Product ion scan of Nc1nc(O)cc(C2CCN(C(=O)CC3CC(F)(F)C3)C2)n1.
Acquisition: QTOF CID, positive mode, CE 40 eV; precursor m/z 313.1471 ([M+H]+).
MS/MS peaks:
152.082 100
181.109 34
207.088 22
150.067 15
164.082 13
108.045 11
122.061 9
85.045 9
110.061 8
273.135 5
77.021 5
256.108 4
